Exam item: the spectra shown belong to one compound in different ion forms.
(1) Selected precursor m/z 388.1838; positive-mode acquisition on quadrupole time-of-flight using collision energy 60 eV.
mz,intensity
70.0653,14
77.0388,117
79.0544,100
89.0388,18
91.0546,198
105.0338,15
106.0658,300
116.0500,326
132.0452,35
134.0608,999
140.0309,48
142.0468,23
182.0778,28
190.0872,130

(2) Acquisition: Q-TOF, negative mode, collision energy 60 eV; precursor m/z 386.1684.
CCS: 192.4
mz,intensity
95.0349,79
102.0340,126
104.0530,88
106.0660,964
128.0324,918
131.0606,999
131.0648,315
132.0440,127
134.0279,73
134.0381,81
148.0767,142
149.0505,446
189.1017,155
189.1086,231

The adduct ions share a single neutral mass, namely 387.1765 from 388.1838 as [M+H]+; 387.1757 from 386.1684 as [M-H]-.
1. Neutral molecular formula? C21H23F2N3O2
2. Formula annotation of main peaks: from the [M-H]- precursor, 189.1017 C11H13N2O-, 149.0505 C8H6FN2-, 131.0606 C8H7N2-, 128.0324 C6H4F2N-, 106.0660 C7H8N-
3. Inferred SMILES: CCC(=O)N(C)c1ccccc1C(=O)NC1CCN(c2c(F)cccc2F)C1
